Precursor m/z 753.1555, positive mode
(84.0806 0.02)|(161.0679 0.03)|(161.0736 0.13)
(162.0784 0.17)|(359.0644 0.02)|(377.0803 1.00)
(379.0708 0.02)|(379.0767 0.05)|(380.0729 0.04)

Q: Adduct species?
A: [2M+H]+
Q: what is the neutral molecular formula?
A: C17H16N2O6S
Q: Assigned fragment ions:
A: 377.0803 C17H17N2O6S+; 162.0784 C9H10N2O+
Q: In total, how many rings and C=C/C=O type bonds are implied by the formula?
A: 11
Q: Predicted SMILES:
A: COc1ccc(C(=O)O)cc1S(=O)(=O)Nc1ccc2c(c1)CCC(=O)N2
Q: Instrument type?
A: Bruker timsTOF Pro 2
Q: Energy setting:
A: 20/40/60 eV combined
Q: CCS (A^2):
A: 266.1
